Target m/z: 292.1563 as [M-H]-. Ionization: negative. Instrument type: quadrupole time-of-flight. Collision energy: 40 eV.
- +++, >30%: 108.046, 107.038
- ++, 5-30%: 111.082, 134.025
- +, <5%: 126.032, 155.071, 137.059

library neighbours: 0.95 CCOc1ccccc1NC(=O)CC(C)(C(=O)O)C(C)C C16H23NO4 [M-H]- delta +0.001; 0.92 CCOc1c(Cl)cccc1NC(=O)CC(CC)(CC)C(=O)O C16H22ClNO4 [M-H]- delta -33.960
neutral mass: 293.1627
formula: C16H23NO4
fragments: 111.082 C7H11O-, 108.046 C6H6NO-, 107.038 C6H5NO-
smiles: CCOc1ccccc1NC(=O)CC(CC)(CC)C(=O)O
